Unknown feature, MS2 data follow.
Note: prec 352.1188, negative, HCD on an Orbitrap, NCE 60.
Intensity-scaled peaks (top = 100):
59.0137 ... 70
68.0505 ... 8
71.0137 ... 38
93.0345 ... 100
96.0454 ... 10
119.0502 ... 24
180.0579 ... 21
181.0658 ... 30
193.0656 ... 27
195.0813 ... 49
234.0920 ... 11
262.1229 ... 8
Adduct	[M-H]-
Neutral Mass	353.1263
Fragments	195.0813 C14H11O-; 181.0658 C13H9O-; 93.0345 C6H5O-; 71.0137 C3H3O2-; 59.0137 C2H3O2-
Diagnostic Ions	59.0137 = acetate or sugar cross-ring ion
Formula	C20H19NO5
Smiles	NC(CC1c2ccccc2Oc2ccccc21)(C(=O)O)C1CC1C(=O)O
